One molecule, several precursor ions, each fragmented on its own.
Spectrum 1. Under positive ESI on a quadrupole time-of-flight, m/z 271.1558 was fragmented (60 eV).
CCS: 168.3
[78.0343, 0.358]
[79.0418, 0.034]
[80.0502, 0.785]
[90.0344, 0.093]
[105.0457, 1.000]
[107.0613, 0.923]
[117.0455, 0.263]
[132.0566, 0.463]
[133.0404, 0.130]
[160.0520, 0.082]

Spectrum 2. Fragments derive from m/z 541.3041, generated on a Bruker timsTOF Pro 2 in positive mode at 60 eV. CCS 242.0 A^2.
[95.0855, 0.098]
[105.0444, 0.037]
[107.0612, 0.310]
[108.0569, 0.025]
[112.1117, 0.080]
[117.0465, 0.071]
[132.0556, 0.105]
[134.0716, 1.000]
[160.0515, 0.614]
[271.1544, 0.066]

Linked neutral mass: 270.1485 from 271.1558 as [M+H]+, 270.1484 from 541.3041 as [2M+H]+
1. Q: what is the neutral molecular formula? C15H18N4O
2. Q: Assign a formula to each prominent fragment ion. from the [2M+H]+ precursor, 160.0515 C8H6N3O+, 134.0716 C7H8N3+, 132.0556 C7H6N3+, 107.0612 C6H7N2+, 95.0855 C7H11+
3. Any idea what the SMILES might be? CC1CC1C1CC1NC(=O)Nc1cnn2ccccc12
